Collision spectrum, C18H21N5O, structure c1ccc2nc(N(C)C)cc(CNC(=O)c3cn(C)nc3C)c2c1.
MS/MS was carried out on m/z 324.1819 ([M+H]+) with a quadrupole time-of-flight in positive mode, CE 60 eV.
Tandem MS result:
High (>30%): 123.0557 [C6H7N2O+] | Mid (5-30%): 200.1187 [C12H14N3+] 130.0658 [C9H8N+] 115.0545 173.1079 [C11H13N2+] 170.0832 [C11H10N2+]
Ion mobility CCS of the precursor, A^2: 183.1
